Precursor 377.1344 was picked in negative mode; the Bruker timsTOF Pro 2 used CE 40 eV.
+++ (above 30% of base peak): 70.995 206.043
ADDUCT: [M-H]-
CANDIDATE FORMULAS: C14H26F3O6P (-0.6 ppm), C19H23FN2O3S (+0.9 ppm), C12H24F2N2O9 (-8.8 ppm), C24H23FOS (-9.8 ppm), C22H19FN2O3 (+9.8 ppm); 123 CHNOPSFCl formulas within 10 ppm
FORMULA: C19H23FN2O3S
RDBE: 9
SMILES: Cc1nc(Cc2ccc(F)cc2)sc1C(=O)N(CCC(=O)O)CC(C)C
